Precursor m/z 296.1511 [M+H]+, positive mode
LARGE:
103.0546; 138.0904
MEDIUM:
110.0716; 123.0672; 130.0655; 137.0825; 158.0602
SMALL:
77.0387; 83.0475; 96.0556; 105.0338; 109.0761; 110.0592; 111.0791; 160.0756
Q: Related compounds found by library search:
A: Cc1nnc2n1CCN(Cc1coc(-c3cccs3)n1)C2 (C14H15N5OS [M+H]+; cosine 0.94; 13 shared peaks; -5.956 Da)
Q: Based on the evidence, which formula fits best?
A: C16H17N5O
Q: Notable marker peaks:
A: 77.0387 = phenyl
Q: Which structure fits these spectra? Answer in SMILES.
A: Cc1nnc2n1CCN(Cc1coc(-c3ccccc3)n1)C2
Q: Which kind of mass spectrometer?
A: Bruker timsTOF Pro 2
Q: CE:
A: 40 eV
Q: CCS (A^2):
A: 163.2
